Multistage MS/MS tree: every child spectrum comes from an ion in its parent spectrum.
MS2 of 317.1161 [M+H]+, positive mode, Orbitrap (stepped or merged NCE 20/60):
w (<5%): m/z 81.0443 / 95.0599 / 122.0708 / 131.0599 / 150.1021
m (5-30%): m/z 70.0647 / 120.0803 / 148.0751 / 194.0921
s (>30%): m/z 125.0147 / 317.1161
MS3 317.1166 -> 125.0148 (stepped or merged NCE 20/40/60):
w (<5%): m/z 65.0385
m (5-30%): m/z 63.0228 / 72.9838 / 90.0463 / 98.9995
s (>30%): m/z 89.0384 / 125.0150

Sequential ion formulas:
C16H18ClN4O+ -(C9H12N4O)-> C7H6Cl+
1. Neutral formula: C16H17ClN4O
2. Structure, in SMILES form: O=C(NCc1ccccc1Cl)c1ccc(N2CCCC2)nn1
